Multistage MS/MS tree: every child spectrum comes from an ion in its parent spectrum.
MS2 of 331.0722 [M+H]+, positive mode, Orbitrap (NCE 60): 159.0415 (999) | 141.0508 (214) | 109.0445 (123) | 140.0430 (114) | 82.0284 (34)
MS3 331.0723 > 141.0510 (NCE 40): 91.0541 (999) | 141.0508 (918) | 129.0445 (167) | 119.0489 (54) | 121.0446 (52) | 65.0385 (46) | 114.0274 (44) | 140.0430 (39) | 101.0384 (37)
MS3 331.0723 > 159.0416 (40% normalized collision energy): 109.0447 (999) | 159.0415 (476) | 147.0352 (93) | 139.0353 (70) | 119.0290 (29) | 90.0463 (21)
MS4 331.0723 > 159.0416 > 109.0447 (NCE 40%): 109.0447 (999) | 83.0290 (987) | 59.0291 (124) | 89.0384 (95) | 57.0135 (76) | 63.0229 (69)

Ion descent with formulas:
C14H14F3N2O2S+ -(C6H7FN2O2S)-> C8H7F2+
C14H14F3N2O2S+ -(C6H8N2O2S)-> C8H6F3+ -(CF2)-> C7H6F+
Q: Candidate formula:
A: C14H13F3N2O2S
Q: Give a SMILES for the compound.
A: Cn1c(SCc2cccc(C(F)(F)F)c2)cc(=O)n(C)c1=O
